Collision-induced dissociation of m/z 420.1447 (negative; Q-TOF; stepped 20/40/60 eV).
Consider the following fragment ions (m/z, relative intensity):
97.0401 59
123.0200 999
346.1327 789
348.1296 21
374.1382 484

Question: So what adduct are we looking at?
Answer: [M+HCOO]-
Question: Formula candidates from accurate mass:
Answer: C11H21F4N7OS (+0.1 ppm), C15H25N3O6S (+0.2 ppm), C18H22ClN5O2 (+0.8 ppm), C13H27FNO8P (+1.8 ppm), C16H21N7O2S (-3.3 ppm); 89 CHNOPSFCl formulas within 10 ppm
Question: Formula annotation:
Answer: C18H22ClN5O2
Question: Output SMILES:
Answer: NC(=O)Cn1cc(C(=O)NCC2(c3cccc(Cl)c3)CCCCC2)nn1
